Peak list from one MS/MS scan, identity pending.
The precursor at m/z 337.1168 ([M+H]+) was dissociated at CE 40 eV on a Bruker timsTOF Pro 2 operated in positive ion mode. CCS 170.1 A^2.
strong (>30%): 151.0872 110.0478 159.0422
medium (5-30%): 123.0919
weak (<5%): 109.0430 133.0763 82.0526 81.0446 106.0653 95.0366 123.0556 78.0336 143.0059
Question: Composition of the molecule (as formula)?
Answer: C17H15F3N2O2
Question: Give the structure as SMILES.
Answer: c1ccc(CC(=O)N2CC(C)Oc3ncccc32)c(C(F)(F)F)c1
